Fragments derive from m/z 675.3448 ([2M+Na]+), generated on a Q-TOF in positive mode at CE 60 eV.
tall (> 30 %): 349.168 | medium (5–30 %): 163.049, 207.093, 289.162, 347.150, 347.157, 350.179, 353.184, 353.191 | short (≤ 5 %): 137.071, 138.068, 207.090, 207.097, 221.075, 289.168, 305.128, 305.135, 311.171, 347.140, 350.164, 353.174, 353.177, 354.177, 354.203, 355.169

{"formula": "C15H26N4O2S", "smiles": "CC1CCN(c2nnc(SCCO)n2CC2CCCO2)CC1", "name": "2-{[5-(4-methylpiperidin-1-yl)-4-[(oxolan-2-yl)methyl]-4H-1,2,4-triazol-3-yl]sulfanyl}ethan-1-ol"}
